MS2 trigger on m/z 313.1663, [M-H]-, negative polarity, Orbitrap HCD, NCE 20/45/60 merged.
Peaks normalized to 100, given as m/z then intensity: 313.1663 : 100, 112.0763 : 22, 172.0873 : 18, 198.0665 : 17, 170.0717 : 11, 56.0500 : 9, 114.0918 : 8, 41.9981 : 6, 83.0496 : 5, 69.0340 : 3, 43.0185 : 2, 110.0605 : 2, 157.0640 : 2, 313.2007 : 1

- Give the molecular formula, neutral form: C17H22N4O2
- functional_groups: alcohol, urea, benzene ring, piperidine, imidazole
- Elucidated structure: Cn1ccnc1-c1cccc(NC(=O)N2CCCC(CO)C2)c1
